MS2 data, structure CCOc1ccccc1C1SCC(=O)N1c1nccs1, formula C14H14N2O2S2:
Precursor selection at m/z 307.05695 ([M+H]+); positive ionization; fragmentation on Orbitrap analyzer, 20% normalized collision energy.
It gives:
# FAINT (below 5%)
156.98862 [C5H5N2S2+]	179.05247 [C10H11OS+]
# MODERATE (5-30%)
105.06970 [C8H9+]	126.99587 [C4H3N2OS+]	127.03223 [C5H7N2S+]	133.06465 [C9H9O+]	201.01491	233.07423 [C12H13N2OS+]	307.05673 [C14H15N2O2S2+]
# INTENSE (above 30% of base peak)
184.98364 [C6H5N2OS2+]
